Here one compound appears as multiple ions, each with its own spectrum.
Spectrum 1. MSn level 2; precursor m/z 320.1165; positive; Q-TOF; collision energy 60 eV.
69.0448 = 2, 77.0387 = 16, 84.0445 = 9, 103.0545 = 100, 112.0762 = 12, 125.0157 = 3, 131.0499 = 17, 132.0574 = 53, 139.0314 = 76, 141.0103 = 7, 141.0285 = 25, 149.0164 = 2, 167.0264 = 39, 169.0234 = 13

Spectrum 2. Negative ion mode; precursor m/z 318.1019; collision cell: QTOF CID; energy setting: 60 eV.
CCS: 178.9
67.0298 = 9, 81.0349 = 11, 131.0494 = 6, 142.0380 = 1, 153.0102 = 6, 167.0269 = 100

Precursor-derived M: 319.1092 from 320.1165 as [M+H]+, 319.1092 from 318.1019 as [M-H]-.
Which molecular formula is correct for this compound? C16H18ClN3O2
Annotate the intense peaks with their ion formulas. from the [M+H]+ precursor, 167.0264 C9H8ClO+; 139.0314 C8H8Cl+; 131.0499 C9H7O+; 103.0545 C8H7+; 77.0387 C6H5+
Enter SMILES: O=C(NCCCn1ccnc1)C1COc2ccc(Cl)cc2C1
